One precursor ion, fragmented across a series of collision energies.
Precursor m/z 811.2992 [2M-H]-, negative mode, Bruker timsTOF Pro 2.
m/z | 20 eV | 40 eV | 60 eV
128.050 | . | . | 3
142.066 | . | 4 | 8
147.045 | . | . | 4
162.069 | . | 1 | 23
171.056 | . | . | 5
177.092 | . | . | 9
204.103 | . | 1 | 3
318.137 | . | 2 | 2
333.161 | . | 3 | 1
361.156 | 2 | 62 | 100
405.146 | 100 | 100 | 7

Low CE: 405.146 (C23H21N2O5-) most intense. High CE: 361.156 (C22H21N2O3-) most intense.
Fragments: 405.146 C23H21N2O5-; 361.156 C22H21N2O3-
Formula: C23H22N2O5
Smiles: c1(OC)cc2c(cc1OC)CCN(C(=O)c1ccc3ccccc3n1)C2CC(=O)O
Name: 2-[6,7-dimethoxy-2-(quinoline-2-carbonyl)-1,2,3,4-tetrahydroisoquinolin-1-yl]acetic acid
